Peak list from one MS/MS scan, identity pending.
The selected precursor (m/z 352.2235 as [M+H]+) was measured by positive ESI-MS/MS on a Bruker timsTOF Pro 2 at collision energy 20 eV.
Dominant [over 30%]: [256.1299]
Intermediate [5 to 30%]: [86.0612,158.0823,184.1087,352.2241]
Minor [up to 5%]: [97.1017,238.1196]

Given [M+H]+, one obtains M = 352.2235 - 1.0073 = 351.2162 Da.
My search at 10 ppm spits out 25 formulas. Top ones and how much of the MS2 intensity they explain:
C11H29N9O2S -0.8 ppm, 100%
C18H29N3O4 +1.2 ppm, 100%
C16H31F2N3OS +1.8 ppm, 100%
C15H30FN3O5 -2.1 ppm, 100%
C16H34NO5P -3.5 ppm, 100%
Result: C18H29N3O4 (+1.2 ppm, RDBE 6). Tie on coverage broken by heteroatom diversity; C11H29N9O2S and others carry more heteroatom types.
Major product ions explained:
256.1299 C11H18N3O4+, loss of C7H12
238.1196 C11H16N3O3+, loss of C7H14O
184.1087 C8H14N3O2+, loss of C10H16O2
158.0823 C7H12NO3+, loss of C11H18N2O
86.0612 C4H8NO+, loss of C14H22N2O3
The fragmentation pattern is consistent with CCc1nnc(C2CC(O)CN2C(=O)C(C)OC2CCCCCC2)o1, formula C18H29N3O4.
